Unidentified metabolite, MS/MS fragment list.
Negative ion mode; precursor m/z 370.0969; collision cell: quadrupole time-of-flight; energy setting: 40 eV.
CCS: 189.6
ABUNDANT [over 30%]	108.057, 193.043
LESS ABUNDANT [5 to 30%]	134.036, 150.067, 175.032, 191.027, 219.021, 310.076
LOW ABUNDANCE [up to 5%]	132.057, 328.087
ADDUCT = [M-H]-
NEUTRAL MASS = 371.1037
FRAGMENTS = 310.076 C17H13ClN3O-, 219.021 C12H8ClO2-, 193.043 C11H10ClO-, 191.027 C11H8ClO-, 175.032 C11H8Cl-, 150.067 C7H8N3O-, 134.036 C6H4N3O-, 108.057 C5H6N3-
FORMULA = C19H18ClN3O3
GROUPS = amide; benzene ring; pyridine; aryl chloride
SMILES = CC(=O)Nc1ncccc1NC(=O)C1CC12CCOc1ccc(Cl)cc12
